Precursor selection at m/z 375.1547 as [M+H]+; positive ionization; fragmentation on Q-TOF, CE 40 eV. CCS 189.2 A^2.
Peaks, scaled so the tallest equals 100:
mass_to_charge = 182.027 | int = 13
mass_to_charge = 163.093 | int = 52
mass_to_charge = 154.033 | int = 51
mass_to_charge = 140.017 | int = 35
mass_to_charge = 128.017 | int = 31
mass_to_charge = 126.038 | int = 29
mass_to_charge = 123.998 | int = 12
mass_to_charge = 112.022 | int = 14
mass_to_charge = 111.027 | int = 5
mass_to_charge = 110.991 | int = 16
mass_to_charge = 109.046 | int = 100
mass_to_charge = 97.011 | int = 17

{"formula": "C20H23FN2O2S", "smiles": "CC(=O)NCc1ccc(C(=O)NCC2(c3ccc(F)cc3)CCCC2)s1"}
